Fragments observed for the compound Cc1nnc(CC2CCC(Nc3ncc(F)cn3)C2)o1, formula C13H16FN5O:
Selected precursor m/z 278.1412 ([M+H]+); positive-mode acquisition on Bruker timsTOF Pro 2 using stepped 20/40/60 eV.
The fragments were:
79.055 21
81.071 30 C6H9+
87.036 24
97.021 22 C4H2FN2+
99.056 238 C4H7N2O+
114.047 220 C4H5FN3+
165.103 999 C9H13N2O+
222.105 145
236.132 73 C11H15FN5+
260.131 31 C13H15FN5+
278.142 708 C13H17FN5O+
